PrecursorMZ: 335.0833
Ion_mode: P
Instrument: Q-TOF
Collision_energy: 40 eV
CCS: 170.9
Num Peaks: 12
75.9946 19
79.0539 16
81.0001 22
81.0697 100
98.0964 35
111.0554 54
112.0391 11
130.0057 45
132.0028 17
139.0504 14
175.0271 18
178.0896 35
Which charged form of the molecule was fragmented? [M+H]+
Give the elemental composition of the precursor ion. C13H20ClN2O4S+
Lost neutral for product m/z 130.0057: C8H15NO3S
Which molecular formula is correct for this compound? C13H19ClN2O4S
Number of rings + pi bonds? 5
Substructures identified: amide; aryl chloride
Putative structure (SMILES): Cc1noc(Cl)c1CC(=O)NC1CCCC(S(C)(=O)=O)C1
